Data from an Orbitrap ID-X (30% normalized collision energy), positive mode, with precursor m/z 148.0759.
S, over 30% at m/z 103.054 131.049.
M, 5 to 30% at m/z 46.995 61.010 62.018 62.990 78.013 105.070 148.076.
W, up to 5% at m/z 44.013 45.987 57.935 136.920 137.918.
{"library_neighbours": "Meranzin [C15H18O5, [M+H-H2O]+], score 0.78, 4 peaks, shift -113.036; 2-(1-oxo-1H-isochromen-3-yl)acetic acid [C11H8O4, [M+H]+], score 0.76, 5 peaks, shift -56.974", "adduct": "[M+H]+", "neutral_mass": "147.0684", "candidate_formulas": "C9H9NO (+1.4 ppm)", "formula": "C9H9NO", "fragments": "131.049 C9H7O+, 105.070 C8H9+, 103.054 C8H7+"}
